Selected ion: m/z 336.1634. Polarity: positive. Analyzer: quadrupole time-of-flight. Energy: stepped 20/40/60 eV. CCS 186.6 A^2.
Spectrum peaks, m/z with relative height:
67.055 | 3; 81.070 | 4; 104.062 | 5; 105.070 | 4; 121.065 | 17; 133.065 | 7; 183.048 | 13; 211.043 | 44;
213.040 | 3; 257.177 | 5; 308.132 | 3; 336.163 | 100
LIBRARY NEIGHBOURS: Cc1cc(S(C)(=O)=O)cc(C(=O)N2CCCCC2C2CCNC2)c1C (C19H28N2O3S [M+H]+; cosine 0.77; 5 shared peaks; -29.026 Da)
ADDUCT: [M+H]+
FORMULA: C18H25NO3S
FRAGMENTS: 257.177 C17H23NO+, 211.043 C10H11O3S+, 183.048 C9H11O2S+, 133.065 C9H9O+, 121.065 C8H9O+, 105.070 C8H9+, 104.062 C8H8+, 81.070 C6H9+
SMILES: O=C(c1cc(S(C)(=O)=O)cc(C)c1C)N1CCC2(CCC2)CC1
